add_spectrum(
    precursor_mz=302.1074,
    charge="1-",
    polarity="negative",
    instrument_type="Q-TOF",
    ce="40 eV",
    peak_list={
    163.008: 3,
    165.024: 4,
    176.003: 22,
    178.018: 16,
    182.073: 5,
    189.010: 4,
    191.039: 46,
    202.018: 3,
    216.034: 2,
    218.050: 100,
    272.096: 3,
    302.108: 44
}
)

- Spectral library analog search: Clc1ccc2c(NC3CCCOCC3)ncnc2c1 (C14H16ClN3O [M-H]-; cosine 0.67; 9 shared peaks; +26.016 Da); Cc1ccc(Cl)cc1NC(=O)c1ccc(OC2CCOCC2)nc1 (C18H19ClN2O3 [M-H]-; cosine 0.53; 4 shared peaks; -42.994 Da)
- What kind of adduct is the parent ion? [M-H]-
- What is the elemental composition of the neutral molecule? C16H18ClN3O
- Fragment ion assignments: 272.096 C15H15ClN3-, 218.050 C11H9ClN3-, 202.018 C10H5ClN3-, 191.039 C10H8ClN2-, 182.073 C11H8N3-, 178.018 C8H5ClN3-, 176.003 C8H3ClN3-, 165.024 C8H6ClN2-
- Unsaturation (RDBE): 9
- Proposed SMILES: Clc1ccc2c(NCC3CC4(CCOC4)C3)ncnc2c1
